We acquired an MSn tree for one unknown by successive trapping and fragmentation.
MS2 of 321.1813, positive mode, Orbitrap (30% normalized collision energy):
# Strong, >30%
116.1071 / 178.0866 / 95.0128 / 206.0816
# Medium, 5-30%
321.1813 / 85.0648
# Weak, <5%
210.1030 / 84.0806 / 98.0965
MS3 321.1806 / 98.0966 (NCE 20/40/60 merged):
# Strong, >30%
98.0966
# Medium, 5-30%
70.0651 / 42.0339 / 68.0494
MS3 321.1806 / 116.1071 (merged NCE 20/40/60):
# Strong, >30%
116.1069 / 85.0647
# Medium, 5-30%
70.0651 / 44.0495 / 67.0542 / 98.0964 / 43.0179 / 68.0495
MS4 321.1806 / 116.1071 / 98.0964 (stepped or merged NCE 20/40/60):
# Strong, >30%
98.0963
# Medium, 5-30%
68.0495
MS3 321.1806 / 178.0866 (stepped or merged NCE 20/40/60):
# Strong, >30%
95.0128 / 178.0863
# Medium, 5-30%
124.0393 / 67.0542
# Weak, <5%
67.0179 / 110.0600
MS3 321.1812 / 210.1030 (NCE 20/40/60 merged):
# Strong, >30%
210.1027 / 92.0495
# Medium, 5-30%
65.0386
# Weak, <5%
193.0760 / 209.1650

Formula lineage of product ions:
C17H25N2O4+, minus C11H13NO4 gives C6H12N+
C17H25N2O4+, minus C11H11NO3 gives C6H14NO+, minus H2O gives C6H12N+
C17H25N2O4+, minus C7H13NO2 gives C10H12NO2+
1. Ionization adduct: [M+H]+
2. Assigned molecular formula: C17H24N2O4
3. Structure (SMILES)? CN(CC1CCCO1)C(=O)C1CCN(C(=O)c2ccoc2)CC1
